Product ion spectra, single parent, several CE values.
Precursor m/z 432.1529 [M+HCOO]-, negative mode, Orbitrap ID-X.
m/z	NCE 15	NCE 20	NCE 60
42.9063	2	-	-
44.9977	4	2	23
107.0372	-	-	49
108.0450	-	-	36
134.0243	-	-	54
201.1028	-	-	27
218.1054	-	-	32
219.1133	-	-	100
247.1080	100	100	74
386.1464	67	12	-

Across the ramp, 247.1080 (C13H15N2O3-) is the base peak at the low end and 219.1133 (C12H15N2O2-) at the high end.
{"formula": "C18H21N5O5", "smiles": "Cc1noc(CNC(=O)N2CCC(C(=O)Nc3ccc4c(c3)OCO4)CC2)n1"}
